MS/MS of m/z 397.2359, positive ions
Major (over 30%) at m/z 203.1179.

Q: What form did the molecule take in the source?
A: [M+H]+
Q: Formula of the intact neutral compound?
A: C21H28N6O2
Q: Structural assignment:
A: C1CCCCN(c2ccc(C(=O)N3CCCC(c4cc(C(N)=O)n[nH]4)C3)cn2)C1
Q: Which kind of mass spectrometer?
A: Orbitrap ID-X
Q: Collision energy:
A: NCE 30%
